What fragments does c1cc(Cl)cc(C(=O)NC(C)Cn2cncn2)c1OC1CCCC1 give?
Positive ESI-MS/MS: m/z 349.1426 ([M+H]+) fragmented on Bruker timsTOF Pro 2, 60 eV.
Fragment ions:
99.001 20 C5H4Cl+
126.995 25 C6H4ClO+
154.006 4 C7H5ClNO+
154.990 100 C7H4ClO2+
212.048 7 C10H11ClNO2+
Ion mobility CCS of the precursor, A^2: 187.0
